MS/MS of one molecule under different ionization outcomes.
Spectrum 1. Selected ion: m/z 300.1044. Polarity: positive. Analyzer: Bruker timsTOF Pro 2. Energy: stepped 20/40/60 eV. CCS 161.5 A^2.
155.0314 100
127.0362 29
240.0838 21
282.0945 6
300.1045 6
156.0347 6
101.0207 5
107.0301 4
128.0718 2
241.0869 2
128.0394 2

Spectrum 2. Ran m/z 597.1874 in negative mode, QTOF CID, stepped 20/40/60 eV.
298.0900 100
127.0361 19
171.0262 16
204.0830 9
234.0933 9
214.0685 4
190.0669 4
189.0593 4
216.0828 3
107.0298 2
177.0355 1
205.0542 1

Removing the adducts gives 299.0971 from 300.1044 as [M+H]+; 299.0973 from 597.1874 as [2M-H]-.
{"formula": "C14H15F2NO4", "fragments": "from the [2M-H]- precursor, 298.0900 C14H14F2NO4-, 234.0933 C13H13FNO2-, 214.0685 C10H10F2NO2-, 204.0830 C12H11FNO-, 190.0669 C11H9FNO-", "smiles": "Cc1cc(F)c(C(=O)N2CCOC(CC(=O)O)C2)cc1F"}
